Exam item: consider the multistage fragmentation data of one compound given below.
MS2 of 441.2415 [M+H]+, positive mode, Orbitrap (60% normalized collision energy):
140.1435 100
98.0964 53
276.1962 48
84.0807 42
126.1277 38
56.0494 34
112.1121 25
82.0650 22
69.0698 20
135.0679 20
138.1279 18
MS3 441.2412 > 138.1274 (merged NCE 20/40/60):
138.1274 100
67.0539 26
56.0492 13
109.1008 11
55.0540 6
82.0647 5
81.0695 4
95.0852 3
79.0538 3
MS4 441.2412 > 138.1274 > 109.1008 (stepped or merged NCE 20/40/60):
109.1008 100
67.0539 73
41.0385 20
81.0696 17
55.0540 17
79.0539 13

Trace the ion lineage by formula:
C22H37N2O5S+ -(C13H21NO5S)-> C9H16N+ -(CH3N)-> C8H13+
1. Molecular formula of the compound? C22H36N2O5S
2. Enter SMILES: C(CC)CS(=O)(=O)NC(Cc1ccc(OCCCCC2CCNCC2)cc1)C(=O)O
3. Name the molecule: tirofiban
